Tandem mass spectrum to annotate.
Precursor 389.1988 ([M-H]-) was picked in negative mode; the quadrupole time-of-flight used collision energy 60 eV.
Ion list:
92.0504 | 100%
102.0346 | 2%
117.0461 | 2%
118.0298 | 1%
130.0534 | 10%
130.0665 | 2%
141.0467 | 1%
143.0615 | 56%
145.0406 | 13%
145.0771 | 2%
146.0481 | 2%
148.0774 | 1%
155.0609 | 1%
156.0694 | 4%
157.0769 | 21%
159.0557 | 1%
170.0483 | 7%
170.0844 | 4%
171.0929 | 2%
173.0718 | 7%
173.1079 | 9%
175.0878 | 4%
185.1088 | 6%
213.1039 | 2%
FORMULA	C23H26N4O2
SMILES	CCCCc1nc2ccccc2n1CC(=O)Nc1ccccc1C(=O)NC1CC1
NAME	2-[2-(2-butyl-1H-1,3-benzodiazol-1-yl)acetamido]-N-cyclopropylbenzamide
